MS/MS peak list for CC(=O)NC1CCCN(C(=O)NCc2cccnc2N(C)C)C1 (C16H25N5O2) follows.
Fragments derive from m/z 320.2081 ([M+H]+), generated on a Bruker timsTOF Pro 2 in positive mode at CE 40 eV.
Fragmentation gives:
HIGH: [135.092 [C8H11N2+]]
MID: [92.050 [C6H6N+]; 123.092 [C7H11N2+]; 143.119 [C7H15N2O+]; 169.098 [C8H13N2O2+]; 178.098 [C9H12N3O+]]
LOW: [84.082 [C5H10N+]; 127.087 [C6H11N2O+]]
